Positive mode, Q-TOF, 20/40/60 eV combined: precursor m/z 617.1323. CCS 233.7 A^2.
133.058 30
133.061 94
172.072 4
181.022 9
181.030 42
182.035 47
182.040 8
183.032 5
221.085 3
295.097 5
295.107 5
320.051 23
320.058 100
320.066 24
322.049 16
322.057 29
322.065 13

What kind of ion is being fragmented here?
[2M+Na]+
MolecularFormula:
C13H16ClN3OS
Q: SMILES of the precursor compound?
Cc1nnc(CS(=O)C(C)c2ccccc2Cl)n1C
